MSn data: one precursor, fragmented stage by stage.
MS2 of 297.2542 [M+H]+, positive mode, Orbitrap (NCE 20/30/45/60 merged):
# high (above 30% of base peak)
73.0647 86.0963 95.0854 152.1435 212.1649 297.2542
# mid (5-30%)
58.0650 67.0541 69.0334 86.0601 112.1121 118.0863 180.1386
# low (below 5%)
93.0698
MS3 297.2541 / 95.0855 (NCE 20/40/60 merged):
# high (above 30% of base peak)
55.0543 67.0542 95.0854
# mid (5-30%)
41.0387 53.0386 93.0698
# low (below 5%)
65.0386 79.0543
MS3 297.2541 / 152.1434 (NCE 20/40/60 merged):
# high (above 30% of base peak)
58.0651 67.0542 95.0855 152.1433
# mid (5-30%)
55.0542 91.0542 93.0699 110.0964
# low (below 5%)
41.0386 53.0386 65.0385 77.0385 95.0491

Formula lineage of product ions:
C17H33N2O2+, minus C10H22N2O2 gives C7H11+
C17H33N2O2+, minus C7H15NO2 gives C10H18N+
Which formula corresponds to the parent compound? C17H32N2O2
Exam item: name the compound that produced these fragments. 2-methoxy-2-methyl-N-{[1-(piperidin-1-yl)cyclohexyl]methyl}propanamide
Structure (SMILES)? CC(C)(OC)C(=O)NCC1(N2CCCCC2)CCCCC1
